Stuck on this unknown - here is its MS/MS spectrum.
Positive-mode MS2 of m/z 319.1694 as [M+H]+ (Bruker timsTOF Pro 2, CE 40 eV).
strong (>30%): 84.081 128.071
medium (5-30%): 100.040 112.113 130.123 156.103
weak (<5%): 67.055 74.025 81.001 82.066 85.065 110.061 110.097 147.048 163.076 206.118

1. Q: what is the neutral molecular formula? C14H26N2O4S
2. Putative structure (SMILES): CCOC1CCN(C(=O)NCC2(CS(C)(=O)=O)CC2)CC1
